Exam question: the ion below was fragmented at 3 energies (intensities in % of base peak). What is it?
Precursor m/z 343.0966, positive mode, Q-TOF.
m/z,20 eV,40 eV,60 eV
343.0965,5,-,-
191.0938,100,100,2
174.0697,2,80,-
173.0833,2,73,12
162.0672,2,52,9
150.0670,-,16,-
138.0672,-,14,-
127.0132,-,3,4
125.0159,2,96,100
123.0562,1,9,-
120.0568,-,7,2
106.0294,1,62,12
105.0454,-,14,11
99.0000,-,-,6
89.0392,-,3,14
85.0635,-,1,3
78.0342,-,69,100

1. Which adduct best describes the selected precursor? [M+H]+
2. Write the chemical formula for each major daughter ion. 125.0159 C7H6Cl+, 89.0392 C7H5+, 78.0342 C5H4N+
3. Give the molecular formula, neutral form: C17H15ClN4O2
4. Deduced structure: O=C(Cc1ccccc1Cl)NCCc1noc(-c2ccccn2)n1
5. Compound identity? 2-(2-chlorophenyl)-N-{2-[5-(pyridin-2-yl)-1,2,4-oxadiazol-3-yl]ethyl}acetamide
